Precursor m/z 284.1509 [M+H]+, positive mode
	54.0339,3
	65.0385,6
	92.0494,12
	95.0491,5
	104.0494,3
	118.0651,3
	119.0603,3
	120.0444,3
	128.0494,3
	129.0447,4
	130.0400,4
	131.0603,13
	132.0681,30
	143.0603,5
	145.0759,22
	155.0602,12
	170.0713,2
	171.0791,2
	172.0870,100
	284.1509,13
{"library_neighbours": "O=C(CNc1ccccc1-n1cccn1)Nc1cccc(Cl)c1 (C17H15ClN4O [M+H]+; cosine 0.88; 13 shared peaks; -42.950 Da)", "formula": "C15H17N5O", "fragments": "172.0870 C10H10N3+, 155.0602 C10H7N2+, 145.0759 C9H9N2+, 143.0603 C9H7N2+, 128.0494 C9H6N+, 92.0494 C6H6N+", "smiles": "CC(C)c1noc(CNc2ccccc2-n2cccn2)n1", "instrument": "Orbitrap ID-X, MSn scans merged into one pseudo-MS2", "collision_energy": "NCE 15/20/30/40/60 merged"}
